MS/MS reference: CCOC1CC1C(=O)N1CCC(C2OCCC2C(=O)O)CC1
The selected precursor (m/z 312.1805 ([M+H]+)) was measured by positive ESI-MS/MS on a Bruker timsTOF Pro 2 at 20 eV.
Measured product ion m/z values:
85.029 : 18 C4H5O2+
182.117 : 4 C10H16NO2+
198.114 : 4 C10H16NO3+
200.129 : 37 C10H18NO3+
238.144 : 11 C13H20NO3+
266.139 : 54 C14H20NO4+
294.172 : 3 C16H24NO4+
312.181 : 100 C16H26NO5+
